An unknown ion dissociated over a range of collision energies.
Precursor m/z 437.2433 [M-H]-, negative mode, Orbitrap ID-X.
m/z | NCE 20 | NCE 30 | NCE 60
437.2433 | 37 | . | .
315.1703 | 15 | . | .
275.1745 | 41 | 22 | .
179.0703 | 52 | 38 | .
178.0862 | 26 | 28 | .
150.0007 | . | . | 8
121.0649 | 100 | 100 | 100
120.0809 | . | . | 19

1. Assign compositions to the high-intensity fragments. 315.1703 C18H23N2O3-, 275.1745 C16H23N2O2-, 178.0862 C10H12NO2-, 121.0649 C8H9O-
2. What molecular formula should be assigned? C26H34N2O4
3. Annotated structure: Cc1ccc(C)c(OCC(=O)NC2CCCCC2NC(=O)COc2cc(C)ccc2C)c1
